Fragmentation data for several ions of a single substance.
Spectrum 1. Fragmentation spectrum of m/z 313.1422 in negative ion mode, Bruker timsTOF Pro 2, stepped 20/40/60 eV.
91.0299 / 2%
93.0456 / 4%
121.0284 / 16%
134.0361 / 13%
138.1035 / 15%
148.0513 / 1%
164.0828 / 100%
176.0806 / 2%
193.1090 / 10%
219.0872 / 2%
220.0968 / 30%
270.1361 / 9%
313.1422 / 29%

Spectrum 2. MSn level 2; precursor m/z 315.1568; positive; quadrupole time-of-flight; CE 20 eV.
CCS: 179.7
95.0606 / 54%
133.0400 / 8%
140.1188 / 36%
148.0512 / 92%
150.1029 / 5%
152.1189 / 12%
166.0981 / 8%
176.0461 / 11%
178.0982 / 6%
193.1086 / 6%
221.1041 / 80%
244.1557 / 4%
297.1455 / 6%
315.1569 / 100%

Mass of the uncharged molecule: 314.1495 from 313.1422 as [M-H]-, 314.1495 from 315.1568 as [M+H]+.
Question: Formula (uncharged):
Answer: C15H18N6O2
Question: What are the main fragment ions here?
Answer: from the [M+H]+ precursor, 176.0461 C8H6N3O2+, 152.1189 C8H14N3+, 148.0512 C7H6N3O+, 140.1188 C7H14N3+, 95.0606 C5H7N2+
Question: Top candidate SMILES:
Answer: C(=O)(Cn1nc2ccccn2c1=O)Nc1cc(CCCC)n[nH]1
Question: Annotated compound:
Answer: N-(3-butyl-1H-pyrazol-5-yl)-2-{3-oxo-2H,3H-[1,2,4]triazolo[4,3-a]pyridin-2-yl}acetamide
